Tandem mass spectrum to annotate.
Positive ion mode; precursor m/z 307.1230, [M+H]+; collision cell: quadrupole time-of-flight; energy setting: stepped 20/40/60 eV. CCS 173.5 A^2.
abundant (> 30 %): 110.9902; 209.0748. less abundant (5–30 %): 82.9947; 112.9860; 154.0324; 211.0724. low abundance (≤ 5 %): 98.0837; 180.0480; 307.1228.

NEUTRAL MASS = 306.1150
PRECURSOR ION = C14H19N4O2S+
FRAGMENTS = 209.0748 C10H13N2OS+; 154.0324 C7H8NOS+; 110.9902 C5H3OS+
FORMULA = C14H18N4O2S
RDBE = 8
GROUPS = amide; tertiary amine; piperazine; thiophene
SMILES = CCc1nnc(CN2CCN(C(=O)c3ccsc3)CC2)o1
